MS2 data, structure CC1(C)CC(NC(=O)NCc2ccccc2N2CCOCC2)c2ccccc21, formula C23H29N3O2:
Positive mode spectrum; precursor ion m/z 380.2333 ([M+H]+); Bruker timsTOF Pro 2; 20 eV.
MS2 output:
30-100%:
219.114	380.234
5-30%:
145.102	164.108	176.108	236.140
CCS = 193.4
